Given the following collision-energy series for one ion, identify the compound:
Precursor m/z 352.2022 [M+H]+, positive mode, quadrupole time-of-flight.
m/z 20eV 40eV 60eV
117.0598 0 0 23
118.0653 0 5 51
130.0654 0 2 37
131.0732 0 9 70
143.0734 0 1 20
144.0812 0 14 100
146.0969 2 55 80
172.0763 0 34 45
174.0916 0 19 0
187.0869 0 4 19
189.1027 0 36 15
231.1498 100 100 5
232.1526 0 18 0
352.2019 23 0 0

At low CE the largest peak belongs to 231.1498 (C14H19N2O+); by high CE, 144.0812 (C10H10N+) is largest.
- State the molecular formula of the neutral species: C21H25N3O2
- Resolved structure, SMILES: CC(C)NC(=O)c1cccc2c1CCCN2CC(=O)Nc1ccccc1
